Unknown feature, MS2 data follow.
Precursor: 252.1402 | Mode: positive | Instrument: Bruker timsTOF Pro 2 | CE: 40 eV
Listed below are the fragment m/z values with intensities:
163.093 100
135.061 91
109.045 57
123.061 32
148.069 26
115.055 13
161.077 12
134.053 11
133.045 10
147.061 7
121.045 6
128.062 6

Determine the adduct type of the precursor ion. [M+H]+
Uncharged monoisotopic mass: 251.1322
Which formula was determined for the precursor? C14H19FNO2+
Label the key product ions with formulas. 163.093 C11H12F+, 135.061 C9H8F+, 109.045 C7H6F+
What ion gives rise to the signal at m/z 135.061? C9H8F+
Which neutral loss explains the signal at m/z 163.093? C3H7NO2
Class-specific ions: 109.045 = fluorobenzyl
Q: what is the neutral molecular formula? C14H18FNO2
Index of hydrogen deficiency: 6
Identify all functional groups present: amide, methoxy, benzene ring, aryl fluoride
Best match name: N-(5-fluoro-2-methyl-1,2,3,4-tetrahydronaphthalen-1-yl)-2-methoxyacetamide
Connectivity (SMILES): COCC(=O)NC1c2cccc(F)c2CCC1C
